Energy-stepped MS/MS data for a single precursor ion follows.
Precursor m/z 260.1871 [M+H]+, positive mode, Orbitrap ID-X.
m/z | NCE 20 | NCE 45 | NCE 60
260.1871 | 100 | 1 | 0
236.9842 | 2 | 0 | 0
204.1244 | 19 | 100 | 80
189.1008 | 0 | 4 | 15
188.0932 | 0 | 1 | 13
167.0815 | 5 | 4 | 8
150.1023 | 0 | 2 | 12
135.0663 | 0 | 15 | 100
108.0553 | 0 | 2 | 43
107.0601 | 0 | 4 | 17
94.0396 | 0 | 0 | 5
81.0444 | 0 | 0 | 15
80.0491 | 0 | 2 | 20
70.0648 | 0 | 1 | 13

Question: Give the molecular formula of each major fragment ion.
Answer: 204.1244 C10H14N5+; 189.1008 C9H11N5+; 188.0932 C9H10N5+; 107.0601 C6H7N2+; 81.0444 C4H5N2+
Question: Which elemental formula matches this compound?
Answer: C14H21N5
Question: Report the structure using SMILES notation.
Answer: CC(C)c1nccc(Nc2cnn(C(C)(C)C)c2)n1
